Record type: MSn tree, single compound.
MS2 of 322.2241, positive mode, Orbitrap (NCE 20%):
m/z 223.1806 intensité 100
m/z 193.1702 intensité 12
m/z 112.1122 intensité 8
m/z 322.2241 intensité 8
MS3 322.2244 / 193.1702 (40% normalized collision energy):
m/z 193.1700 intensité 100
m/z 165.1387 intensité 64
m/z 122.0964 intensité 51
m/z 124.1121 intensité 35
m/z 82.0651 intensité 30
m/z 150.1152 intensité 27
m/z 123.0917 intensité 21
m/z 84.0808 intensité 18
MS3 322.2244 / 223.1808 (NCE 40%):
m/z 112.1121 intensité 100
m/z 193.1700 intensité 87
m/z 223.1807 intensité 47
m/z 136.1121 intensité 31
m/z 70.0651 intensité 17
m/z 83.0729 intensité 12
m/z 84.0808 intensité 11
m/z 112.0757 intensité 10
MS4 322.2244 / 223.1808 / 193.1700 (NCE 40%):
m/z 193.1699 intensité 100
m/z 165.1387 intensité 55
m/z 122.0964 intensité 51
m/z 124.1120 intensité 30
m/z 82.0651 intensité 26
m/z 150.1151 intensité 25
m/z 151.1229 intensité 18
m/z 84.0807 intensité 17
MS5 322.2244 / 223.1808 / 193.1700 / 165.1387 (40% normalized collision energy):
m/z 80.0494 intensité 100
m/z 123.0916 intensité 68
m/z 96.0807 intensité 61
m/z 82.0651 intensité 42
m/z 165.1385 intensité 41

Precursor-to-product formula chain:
C16H28N5O2+, minus C4H7N3O2 gives C12H21N2+
C16H28N5O2+, minus C3H5N3O gives C13H23N2O+, minus CH2O gives C12H21N2+, minus C2H4 gives C10H17N2+
Adduct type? [M+H]+. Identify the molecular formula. C16H27N5O2. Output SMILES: CC(C)N1CCCC(N2CCCC(n3cc(CO)nn3)C2)C1=O.
